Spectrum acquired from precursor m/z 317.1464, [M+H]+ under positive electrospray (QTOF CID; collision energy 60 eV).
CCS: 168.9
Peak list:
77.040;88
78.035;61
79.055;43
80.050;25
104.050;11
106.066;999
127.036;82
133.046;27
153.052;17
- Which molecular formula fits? C18H18F2N2O
- Identify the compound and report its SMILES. O=C(NCCc1ccncc1)C1(c2c(F)cccc2F)CCC1
